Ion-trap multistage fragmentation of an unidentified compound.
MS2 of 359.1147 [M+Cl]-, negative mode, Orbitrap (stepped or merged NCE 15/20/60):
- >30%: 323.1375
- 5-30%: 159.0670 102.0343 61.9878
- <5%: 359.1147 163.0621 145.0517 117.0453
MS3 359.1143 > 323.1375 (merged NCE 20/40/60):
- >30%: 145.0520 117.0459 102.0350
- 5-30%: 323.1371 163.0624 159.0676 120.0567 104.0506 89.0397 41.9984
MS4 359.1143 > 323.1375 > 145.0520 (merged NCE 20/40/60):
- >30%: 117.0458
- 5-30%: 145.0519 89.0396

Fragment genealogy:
C15H16ClN8O- -(ClH)-> C15H15N8O- -(C8H10N4O)-> C7H5N4-
{"formula": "C15H16N8O", "smiles": "C1Cc2ncnn2CC1NC(=O)Cn1nnc(-c2ccccc2)n1"}
